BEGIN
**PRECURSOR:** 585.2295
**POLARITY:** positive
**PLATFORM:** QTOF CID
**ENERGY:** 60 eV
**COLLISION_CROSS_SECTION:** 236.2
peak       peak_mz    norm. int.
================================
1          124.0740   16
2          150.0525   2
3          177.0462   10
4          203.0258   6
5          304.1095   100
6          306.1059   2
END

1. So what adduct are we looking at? [2M+Na]+
2. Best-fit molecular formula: C13H19N3O2S
3. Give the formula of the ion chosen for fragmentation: C26H38N6NaO4S2+
4. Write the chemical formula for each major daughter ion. 203.0258 C8H8N2NaOS+, 177.0462 C7H10N2NaS+, 124.0740 C5H11NNaO+
5. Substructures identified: alcohol; urea; thiazole
6. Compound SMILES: O=C(NCC1(CO)CC1)NC(c1nccs1)C1CC1
7. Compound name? 1-[cyclopropyl(1,3-thiazol-2-yl)methyl]-3-{[1-(hydroxymethyl)cyclopropyl]methyl}urea
